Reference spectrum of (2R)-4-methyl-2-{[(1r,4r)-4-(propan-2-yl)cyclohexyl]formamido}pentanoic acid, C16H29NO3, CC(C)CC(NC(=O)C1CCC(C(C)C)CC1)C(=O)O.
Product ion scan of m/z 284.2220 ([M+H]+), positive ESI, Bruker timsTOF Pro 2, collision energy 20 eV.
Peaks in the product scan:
Abundant [>30%]: 125.133 [C9H17+], 132.103 [C6H14NO2+], 86.096 [C5H12N+]
Less abundant [5-30%]: 69.070 [C5H9+], 83.086 [C6H11+], 284.222 [C16H30NO3+], 238.218 [C15H28NO+], 153.128 [C10H17O+]
Low abundance [<5%]: 266.212 [C16H28NO2+]
CCS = 175.0
